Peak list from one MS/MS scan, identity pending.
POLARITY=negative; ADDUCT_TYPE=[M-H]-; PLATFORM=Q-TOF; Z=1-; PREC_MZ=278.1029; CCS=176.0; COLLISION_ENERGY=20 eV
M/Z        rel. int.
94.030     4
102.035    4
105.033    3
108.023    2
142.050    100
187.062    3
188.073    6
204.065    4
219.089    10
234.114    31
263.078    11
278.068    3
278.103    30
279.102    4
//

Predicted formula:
C14H17NO5
What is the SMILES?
COc1cccc(CNC(=O)C2CC2C(=O)O)c1OC
